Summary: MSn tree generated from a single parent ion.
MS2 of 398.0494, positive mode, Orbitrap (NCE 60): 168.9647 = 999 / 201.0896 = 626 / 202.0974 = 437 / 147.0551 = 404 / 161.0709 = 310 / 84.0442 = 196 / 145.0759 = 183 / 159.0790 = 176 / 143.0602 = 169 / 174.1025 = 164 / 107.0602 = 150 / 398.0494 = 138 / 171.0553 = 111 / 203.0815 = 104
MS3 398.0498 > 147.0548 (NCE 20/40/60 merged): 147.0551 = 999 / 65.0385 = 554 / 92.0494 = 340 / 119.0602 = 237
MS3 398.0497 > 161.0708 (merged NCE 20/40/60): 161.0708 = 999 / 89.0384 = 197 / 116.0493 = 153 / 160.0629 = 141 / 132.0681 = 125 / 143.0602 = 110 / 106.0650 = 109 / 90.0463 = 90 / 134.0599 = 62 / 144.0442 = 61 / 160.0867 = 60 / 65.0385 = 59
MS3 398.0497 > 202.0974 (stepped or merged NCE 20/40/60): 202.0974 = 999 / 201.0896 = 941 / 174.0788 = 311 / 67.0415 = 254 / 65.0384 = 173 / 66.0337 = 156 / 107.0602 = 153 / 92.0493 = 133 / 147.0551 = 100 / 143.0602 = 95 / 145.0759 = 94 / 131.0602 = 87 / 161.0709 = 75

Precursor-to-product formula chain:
C19H17BrN3O2+ -(C8H5BrO)-> C11H12N3O+
Question: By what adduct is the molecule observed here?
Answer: [M+H]+
Question: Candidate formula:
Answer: C19H16BrN3O2
Question: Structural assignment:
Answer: Cn1nc(-c2ccc(NC(=O)Cc3ccc(Br)cc3)cc2)ccc1=O
